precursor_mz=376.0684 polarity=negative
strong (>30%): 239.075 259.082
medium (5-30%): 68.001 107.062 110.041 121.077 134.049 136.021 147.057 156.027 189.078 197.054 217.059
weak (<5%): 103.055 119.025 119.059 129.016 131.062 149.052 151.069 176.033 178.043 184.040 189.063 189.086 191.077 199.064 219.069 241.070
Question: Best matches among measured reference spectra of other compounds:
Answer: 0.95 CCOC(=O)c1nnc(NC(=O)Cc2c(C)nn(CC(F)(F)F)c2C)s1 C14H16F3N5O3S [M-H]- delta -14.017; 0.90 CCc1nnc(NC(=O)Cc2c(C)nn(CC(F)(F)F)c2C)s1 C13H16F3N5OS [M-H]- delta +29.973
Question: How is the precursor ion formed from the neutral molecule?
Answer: [M-H]-
Question: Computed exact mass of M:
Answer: 377.0769
Question: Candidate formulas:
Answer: C11H16F4N3O5P (-1.8 ppm), C24H9F2N3 (-2.1 ppm), C13H14F3N5O3S (-3.4 ppm), C13H23ClF2NO3PS (-9.6 ppm); 146 CHNOPSFCl formulas within 10 ppm
Question: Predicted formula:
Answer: C13H14F3N5O3S
Question: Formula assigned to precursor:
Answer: C13H13F3N5O3S-
Question: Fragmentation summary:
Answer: 217.059 C9H8F3N2O-; 121.077 C7H9N2-; 107.062 C6H7N2-
Question: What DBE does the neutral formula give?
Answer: 8
Question: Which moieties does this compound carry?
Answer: ester; amide; methoxy; pyrazole; trifluoromethyl
Question: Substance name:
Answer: methyl 5-{2-[3,5-dimethyl-1-(2,2,2-trifluoroethyl)-1H-pyrazol-4-yl]acetamido}-1,2,4-thiadiazole-3-carboxylate
Question: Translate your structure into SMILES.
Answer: COC(=O)c1nsc(NC(=O)Cc2c(C)nn(CC(F)(F)F)c2C)n1
Question: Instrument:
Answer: Bruker timsTOF Pro 2
Question: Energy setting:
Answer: 60 eV
Question: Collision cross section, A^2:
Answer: 188.7
